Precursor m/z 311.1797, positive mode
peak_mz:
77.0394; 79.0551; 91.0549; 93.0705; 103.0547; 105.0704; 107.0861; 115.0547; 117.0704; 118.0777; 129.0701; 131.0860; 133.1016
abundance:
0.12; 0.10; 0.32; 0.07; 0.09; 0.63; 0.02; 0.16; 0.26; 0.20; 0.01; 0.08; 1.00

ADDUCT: [M+H]+
CANDIDATE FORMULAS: C16H26N2O2S (+3.0 ppm), C8H23ClN10O (-6.6 ppm), C9H23FN8OS (+8.0 ppm), C11H24F2N6S (-8.7 ppm); 25 CHNOPSFCl formulas within 10 ppm
FORMULA: C16H26N2O2S
FRAGMENTS: 133.1016 C10H13+; 118.0777 C9H10+; 117.0704 C9H9+; 115.0547 C9H7+; 105.0704 C8H9+; 103.0547 C8H7+; 91.0549 C7H7+; 77.0394 C6H5+
DIAGNOSTIC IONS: 91.0549 = benzyl/tropylium, 77.0394 = phenyl
SMILES: CCNS(=O)(=O)C1CCN(Cc2cc(C)c(C)cc2C)C1
INSTRUMENT: Bruker timsTOF Pro 2
COLLISION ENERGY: 60 eV
CCS: 176.5
